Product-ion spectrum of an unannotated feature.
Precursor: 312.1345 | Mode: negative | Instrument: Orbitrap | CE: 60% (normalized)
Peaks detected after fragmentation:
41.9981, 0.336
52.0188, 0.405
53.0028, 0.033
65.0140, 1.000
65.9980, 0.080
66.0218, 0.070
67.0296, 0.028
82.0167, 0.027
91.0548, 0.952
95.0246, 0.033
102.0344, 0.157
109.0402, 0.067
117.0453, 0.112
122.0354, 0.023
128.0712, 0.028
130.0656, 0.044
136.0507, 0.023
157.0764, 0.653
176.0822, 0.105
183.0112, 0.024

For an [M-H]- ion, the uncharged species has mass 312.1345 + 1.0073 = 313.1418 Da.
Even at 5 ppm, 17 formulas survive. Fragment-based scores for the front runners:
C12H20ClN7O 0.0 ppm, 99%
C11H20N7O2P +0.5 ppm, 99%
C10H16FN9O2 +2.2 ppm, 99%
C17H19N3O3 -2.8 ppm, 99%
Fragment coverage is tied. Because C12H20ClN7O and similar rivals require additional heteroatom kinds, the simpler C17H19N3O3 is chosen (-2.8 ppm; RDBE 10).
The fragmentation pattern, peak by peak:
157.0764 C10H9N2-, loss of C7H9NO3
91.0548 C7H7-, loss of C10H11N3O3
65.0140 C3HN2-, loss of C14H17NO3
52.0188 C3H2N-, loss of C14H16N2O3
41.9981 CNO-, loss of C16H18N2O2; cyanate
Taken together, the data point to O=C(O)C1CCCN(C(=O)c2cnn(Cc3ccccc3)c2)C1 (C17H19N3O3).
